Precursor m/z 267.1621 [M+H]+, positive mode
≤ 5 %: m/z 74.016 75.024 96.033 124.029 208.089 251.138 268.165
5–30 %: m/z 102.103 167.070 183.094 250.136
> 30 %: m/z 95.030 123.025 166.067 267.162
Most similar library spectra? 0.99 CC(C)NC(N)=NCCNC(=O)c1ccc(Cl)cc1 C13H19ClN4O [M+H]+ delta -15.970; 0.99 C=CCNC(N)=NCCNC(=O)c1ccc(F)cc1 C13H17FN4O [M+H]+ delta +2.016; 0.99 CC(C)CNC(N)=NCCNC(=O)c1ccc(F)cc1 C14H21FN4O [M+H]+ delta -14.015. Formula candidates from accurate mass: C13H19FN4O (+2.0 ppm), C10H20F2N4O2 (-2.3 ppm), C13H27FS2 (+3.8 ppm), C8H22N6O2S (+8.7 ppm); 12 CHNOPSFCl formulas within 10 ppm. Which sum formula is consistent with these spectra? C13H19FN4O. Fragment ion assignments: 166.067 C9H9FNO+; 123.025 C7H4FO+; 95.030 C6H4F+. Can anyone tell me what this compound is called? N-[2-({amino[(propan-2-yl)amino]methylidene}amino)ethyl]-4-fluorobenzamide. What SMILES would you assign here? CC(C)NC(N)=NCCNC(=O)c1ccc(F)cc1. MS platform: Bruker timsTOF Pro 2. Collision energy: stepped 20/40/60 eV. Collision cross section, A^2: 166.1.
